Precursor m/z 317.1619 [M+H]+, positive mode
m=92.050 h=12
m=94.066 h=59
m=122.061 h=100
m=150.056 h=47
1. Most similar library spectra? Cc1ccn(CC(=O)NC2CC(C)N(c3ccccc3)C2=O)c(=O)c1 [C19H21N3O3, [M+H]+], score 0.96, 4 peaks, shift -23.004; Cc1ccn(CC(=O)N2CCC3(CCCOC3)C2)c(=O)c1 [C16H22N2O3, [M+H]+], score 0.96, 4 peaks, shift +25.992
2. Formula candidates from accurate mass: C8H22ClFN8O2 (+2.5 ppm), C16H20N4O3 (+3.4 ppm), C11H26FN2O5P (-5.4 ppm), C13H26F2O4S (+8.3 ppm), C9H25FN6OS2 (+9.8 ppm); 35 CHNOPSFCl formulas within 10 ppm
3. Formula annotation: C16H20N4O3
4. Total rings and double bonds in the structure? 9
5. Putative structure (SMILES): Cc1ccn(CC(=O)NC2CCOC2c2ccnn2C)c(=O)c1
6. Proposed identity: N-[(2S,3S)-2-(1-methyl-1H-pyrazol-5-yl)oxolan-3-yl]-2-(4-methyl-2-oxo-1,2-dihydropyridin-1-yl)acetamide
7. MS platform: Bruker timsTOF Pro 2
8. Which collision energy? 40 eV
9. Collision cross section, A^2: 171.2
